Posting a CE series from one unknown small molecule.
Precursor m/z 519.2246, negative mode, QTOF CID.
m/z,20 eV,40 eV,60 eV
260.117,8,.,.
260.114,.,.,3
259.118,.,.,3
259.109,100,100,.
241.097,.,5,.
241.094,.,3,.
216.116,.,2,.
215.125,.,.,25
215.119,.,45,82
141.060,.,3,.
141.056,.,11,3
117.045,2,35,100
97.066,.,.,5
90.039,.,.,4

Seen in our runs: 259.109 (C14H15N2O3-) tops the low-energy scan, 117.045 (C7H5N2-) tops the high-energy scan.
{"adduct": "[2M-H]-", "fragments": "259.109 C14H15N2O3-, 215.119 C13H15N2O-, 141.056 C7H9O3-, 117.045 C7H5N2-", "formula": "C14H16N2O3", "smiles": "CC(C)(CC(=O)O)CC(=O)Nc1cccc(C#N)c1", "name": "4-[(3-cyanophenyl)carbamoyl]-3,3-dimethylbutanoic acid"}
